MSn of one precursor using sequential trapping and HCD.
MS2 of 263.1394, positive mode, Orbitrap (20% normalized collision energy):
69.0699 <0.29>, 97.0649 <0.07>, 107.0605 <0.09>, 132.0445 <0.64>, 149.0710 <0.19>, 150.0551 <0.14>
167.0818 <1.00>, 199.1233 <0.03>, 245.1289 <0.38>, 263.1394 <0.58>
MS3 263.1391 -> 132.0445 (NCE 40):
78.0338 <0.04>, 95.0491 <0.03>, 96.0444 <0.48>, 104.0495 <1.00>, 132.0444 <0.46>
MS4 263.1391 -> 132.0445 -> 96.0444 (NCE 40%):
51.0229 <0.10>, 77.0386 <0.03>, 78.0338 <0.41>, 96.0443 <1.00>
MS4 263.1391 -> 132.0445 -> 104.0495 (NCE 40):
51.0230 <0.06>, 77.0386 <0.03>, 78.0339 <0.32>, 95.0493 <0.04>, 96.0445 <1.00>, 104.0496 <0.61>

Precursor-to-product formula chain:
C14H19N2O3+ -(C6H13NO2)-> C8H6NO+ -(C3)-> C5H6NO+
C14H19N2O3+ -(C6H13NO2)-> C8H6NO+ -(CO)-> C7H6N+
1. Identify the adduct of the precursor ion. [M+H]+
2. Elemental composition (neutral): C14H18N2O3
3. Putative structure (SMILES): O=C(O)CC(NC(=O)C1CCCC1)c1ccccn1
